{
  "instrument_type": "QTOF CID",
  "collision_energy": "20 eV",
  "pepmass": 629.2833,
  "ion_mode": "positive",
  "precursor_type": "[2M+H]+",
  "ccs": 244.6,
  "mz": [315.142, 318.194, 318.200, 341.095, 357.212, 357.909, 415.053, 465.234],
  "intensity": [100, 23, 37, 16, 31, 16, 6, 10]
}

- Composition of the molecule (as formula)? C16H18N4O3
